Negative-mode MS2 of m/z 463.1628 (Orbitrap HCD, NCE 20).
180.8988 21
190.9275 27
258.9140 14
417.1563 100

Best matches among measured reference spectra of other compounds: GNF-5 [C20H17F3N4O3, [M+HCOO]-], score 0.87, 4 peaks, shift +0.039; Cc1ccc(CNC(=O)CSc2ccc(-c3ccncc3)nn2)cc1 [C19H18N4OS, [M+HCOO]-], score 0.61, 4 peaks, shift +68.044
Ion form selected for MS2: [M+HCOO]-
Formulas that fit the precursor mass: C23H22N4O4 (+1.2 ppm), C17H32F2O5S2 (-3.2 ppm), C20H28F2O5S (+4.9 ppm), C16H30F3N2O3PS (-5.0 ppm); 80 CHNOPSFCl formulas within 5 ppm
Molecular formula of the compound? C23H22N4O4
Peak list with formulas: 417.1563 C23H21N4O4-
Which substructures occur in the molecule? amide; methoxy; benzene ring; imidazole; pyrimidine
Suggested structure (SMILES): COc1cc(C(=O)Nc2ccc(-c3cn4ccc(C)nc4n3)cc2)cc(OC)c1OC
What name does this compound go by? 3,4,5-trimethoxy-N-(4-(7-methylimidazo[1,2-a]pyrimidin-2-yl)phenyl)benzamide
